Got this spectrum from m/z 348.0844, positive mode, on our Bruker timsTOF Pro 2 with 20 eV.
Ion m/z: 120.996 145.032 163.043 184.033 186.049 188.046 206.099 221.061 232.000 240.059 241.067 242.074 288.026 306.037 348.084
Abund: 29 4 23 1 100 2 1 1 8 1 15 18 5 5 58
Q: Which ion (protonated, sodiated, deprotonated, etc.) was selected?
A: [M+H]+
Q: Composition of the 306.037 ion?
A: C12H14ClFNO3S+
Q: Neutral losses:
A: C3H6 (propene) to 306.037
Q: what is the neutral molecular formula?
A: C15H19ClFNO3S
Q: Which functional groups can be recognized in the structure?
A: amide, sulfone, benzene ring, aryl fluoride, aryl chloride
Q: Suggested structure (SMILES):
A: CC(C)S(=O)(=O)C(C)C(=O)N1CCCc2cc(Cl)cc(F)c21
